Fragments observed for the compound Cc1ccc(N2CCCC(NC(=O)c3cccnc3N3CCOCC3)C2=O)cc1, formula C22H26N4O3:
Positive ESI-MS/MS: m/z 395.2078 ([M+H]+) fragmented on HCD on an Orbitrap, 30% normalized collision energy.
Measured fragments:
> 30 %: 191.081 [C10H11N2O2+]
5–30 %: 145.076 [C9H9N2+], 161.071 [C9H9N2O+]
≤ 5 %: 163.086 [C9H11N2O+], 165.102 [C9H13N2O+], 173.071 [C10H9N2O+], 217.097 [C12H13N2O2+]
